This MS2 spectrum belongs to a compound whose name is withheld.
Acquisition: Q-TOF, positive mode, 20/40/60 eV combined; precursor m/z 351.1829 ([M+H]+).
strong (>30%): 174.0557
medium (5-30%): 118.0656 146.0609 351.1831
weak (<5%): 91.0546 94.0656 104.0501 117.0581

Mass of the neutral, [M+H]+ basis: 351.1829 - 1.0073 = 350.1756 Da
43 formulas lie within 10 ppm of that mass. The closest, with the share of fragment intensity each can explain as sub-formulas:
C17H23FN4O3 +0.6 ppm, 100%
C18H27N2O3P -0.9 ppm, 100%
C20H22N4O2 +3.8 ppm, 100%
C15H23ClN8 +6.3 ppm, 100%
Candidates C20H22N4O2 and C15H23ClN8 explain the spectrum equally; C20H22N4O2 is correct (+3.8 ppm, RDBE 12).
Main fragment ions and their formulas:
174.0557 C10H8NO2+, loss of C10H15N3
146.0609 C9H8NO+, loss of C11H15N3O
118.0656 C8H8N+, loss of C12H15N3O2
117.0581 C8H7N+, loss of C12H16N3O2
91.0546 C7H7+, loss of C13H16N4O2; benzyl/tropylium
Identified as O=C1CCc2cc(C(=O)N3CCN(Cc4cccnc4)CC3)ccc2N1 (molecular formula C20H22N4O2).
